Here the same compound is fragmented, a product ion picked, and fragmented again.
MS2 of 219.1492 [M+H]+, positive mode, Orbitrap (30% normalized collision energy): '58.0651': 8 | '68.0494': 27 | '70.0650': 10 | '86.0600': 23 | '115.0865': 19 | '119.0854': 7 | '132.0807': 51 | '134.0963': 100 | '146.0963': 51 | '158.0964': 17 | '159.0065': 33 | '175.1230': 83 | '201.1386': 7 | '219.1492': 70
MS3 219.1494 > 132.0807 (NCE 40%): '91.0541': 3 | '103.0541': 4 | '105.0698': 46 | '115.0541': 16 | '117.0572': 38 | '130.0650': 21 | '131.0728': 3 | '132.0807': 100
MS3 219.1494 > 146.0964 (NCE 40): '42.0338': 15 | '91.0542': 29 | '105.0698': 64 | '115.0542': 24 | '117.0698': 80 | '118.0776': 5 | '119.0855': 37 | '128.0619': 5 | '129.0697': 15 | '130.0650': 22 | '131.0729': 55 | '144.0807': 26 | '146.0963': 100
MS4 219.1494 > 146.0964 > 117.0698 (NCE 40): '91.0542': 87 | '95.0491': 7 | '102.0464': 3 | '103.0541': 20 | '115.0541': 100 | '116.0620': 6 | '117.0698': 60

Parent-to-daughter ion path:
C13H19N2O+ -(C4H9NO)-> C9H10N+
C13H19N2O+ -(C3H7NO)-> C10H12N+ -(CH3N)-> C9H9+
Formula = C13H18N2O
Smiles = C1CN(C2CNCC2O)Cc2ccccc21
